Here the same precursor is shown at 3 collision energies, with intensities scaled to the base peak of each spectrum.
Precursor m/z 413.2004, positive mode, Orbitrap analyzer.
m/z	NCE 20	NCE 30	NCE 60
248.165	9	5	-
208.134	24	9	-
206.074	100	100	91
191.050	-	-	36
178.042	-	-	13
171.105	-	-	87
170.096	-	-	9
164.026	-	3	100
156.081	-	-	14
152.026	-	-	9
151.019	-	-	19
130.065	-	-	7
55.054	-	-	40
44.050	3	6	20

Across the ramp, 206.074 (C12H13ClN+) is the base peak at the low end and 164.026 (C9H7ClN+) at the high end.
- How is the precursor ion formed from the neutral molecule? [M+H]+
- Identify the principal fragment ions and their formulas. 208.134 C12H18NO2+; 206.074 C12H13ClN+; 171.105 C12H13N+; 164.026 C9H7ClN+; 156.081 C11H10N+; 55.054 C4H7+; 44.050 C2H6N+
- Which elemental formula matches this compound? C24H29ClN2O2
- Into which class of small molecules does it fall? Indoles
- What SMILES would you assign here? CC(C)(Cc1c[nH]c2ccc(Cl)cc12)NCCOc1ccccc1OCC1CC1
